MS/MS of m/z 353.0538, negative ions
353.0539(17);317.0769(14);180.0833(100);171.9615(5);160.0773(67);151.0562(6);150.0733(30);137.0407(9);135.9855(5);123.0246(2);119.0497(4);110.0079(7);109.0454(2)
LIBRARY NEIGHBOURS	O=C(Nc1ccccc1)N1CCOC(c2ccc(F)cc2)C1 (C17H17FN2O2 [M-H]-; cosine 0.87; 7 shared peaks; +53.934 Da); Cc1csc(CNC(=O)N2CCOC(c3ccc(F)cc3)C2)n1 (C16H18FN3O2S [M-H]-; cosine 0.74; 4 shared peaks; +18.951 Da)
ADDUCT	[M-H]-
CANDIDATE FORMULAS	C12H19Cl2F3O4 (-0.5 ppm), C16H16ClFN2O2S (+1.6 ppm), C14H12F6N2S (-4.1 ppm), C9H13ClF2N8OS (+6.0 ppm), C14H24ClO2PS2 (-9.3 ppm); 144 CHNOPSFCl formulas within 10 ppm
FORMULA	C16H16ClFN2O2S
FRAGMENTS	317.0769 C16H14FN2O2S-, 180.0833 C10H11FNO-, 160.0773 C10H10NO-, 150.0733 C9H9FN-, 137.0407 C8H6FO-
NAME	N-[(5-chlorothiophen-2-yl)methyl]-2-(4-fluorophenyl)morpholine-4-carboxamide
SMILES	O=C(NCc1ccc(Cl)s1)N1CCOC(c2ccc(F)cc2)C1
INSTRUMENT	Bruker timsTOF Pro 2
COLLISION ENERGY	20 eV
CCS	182.4
